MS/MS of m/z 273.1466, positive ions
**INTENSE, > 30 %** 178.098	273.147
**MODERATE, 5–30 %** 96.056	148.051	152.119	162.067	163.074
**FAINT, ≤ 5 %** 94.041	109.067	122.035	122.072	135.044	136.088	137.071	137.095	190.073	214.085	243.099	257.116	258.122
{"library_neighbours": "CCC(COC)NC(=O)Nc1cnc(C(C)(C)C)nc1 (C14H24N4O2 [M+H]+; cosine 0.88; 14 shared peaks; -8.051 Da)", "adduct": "[M+H]+", "candidate_formulas": "C13H16N6O (+2.8 ppm), C13H24N2S2 (+4.5 ppm), C17H20O3 (-7.1 ppm), C12H20N2O5 (+7.7 ppm), C9H22ClFN4O2 (-8.1 ppm); 18 CHNOPSFCl formulas within 10 ppm", "formula": "C13H16N6O", "rdbe": "9", "groups": "amide, pyrimidine", "smiles": "CC(C)(C)c1ncc(NC(=O)c2nccnc2N)cn1", "instrument": "Bruker timsTOF Pro 2", "collision_energy": "stepped 20/40/60 eV", "ccs": "167.9"}
